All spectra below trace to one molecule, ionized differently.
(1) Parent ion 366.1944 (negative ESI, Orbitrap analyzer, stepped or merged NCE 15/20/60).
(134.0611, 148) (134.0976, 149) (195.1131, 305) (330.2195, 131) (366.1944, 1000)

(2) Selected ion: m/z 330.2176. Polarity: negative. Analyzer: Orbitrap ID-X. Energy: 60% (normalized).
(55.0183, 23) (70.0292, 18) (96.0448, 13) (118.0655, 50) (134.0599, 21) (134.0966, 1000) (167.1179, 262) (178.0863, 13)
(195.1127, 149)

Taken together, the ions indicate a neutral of 331.2250 from 366.1944 as [M+Cl]-; 331.2249 from 330.2176 as [M-H]-.
Question: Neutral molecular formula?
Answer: C19H29N3O2
Question: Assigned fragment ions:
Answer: from the [M+Cl]- precursor, 330.2195 C19H28N3O2-, 195.1131 C10H15N2O2-, 134.0976 C9H12N-, 134.0611 C8H8NO-
Question: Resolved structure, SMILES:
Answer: N(C(=O)CCC(=O)NCCN1CCCC1)c1ccc(C(C)C)cc1
